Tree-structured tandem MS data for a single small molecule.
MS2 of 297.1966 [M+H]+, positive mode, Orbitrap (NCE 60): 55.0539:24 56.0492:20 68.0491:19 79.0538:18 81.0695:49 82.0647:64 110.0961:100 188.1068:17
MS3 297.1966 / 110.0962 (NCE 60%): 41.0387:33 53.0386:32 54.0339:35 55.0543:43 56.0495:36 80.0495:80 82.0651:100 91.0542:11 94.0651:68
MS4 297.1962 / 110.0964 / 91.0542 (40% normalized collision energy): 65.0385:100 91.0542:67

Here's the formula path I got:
C19H25N2O+, minus C12H13NO gives C7H12N+, minus H5N gives C7H7+
1. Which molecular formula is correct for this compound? C19H24N2O
2. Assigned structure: O=C1c2cccc3c2C(CCC3)CN1C1CN2CCC1CC2
3. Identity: Palonosetron
